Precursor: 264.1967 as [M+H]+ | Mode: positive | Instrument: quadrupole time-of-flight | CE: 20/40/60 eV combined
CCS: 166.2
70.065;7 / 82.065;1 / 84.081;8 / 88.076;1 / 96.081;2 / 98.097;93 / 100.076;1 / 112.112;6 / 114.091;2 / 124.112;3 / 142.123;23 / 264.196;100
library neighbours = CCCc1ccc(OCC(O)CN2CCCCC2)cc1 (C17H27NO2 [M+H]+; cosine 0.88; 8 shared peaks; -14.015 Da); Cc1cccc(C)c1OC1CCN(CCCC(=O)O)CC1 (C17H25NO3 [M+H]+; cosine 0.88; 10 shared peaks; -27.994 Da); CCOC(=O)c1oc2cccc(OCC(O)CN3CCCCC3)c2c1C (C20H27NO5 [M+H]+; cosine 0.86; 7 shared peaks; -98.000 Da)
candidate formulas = C13H26FNO3 (-0.9 ppm), C16H25NO2 (+3.4 ppm), C9H22FN7O (+9.3 ppm); 6 CHNOPSFCl formulas within 10 ppm
formula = C16H25NO2
precursor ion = C16H26NO2+
diagnostic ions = 84.081 = tetrahydropyridinium (piperidine type)
smiles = Cc1cccc(C)c1OC1CCN(CCCO)CC1
